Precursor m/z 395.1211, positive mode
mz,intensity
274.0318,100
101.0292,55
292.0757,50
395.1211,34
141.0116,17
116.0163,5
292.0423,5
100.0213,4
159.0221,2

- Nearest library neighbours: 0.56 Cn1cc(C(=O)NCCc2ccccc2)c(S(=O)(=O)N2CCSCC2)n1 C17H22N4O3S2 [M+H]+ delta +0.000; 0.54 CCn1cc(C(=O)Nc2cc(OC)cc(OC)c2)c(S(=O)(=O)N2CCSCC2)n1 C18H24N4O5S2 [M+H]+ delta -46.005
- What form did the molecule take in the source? [M+H]+
- Monoisotopic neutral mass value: 394.1133
- State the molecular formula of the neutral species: C17H22N4O3S2
- The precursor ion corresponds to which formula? C17H23N4O3S2+
- Give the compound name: N-(3,5-DIMETHYLPHENYL)-1-METHYL-3-(THIOMORPHOLINE-4-SULFONYL)-1H-PYRAZOLE-4-CARBOXAMIDE
- Identify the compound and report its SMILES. Cc1cc(C)cc(NC(=O)c2cn(C)nc2S(=O)(=O)N2CCSCC2)c1
- Instrument: Orbitrap ID-X
- Which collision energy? NCE 20
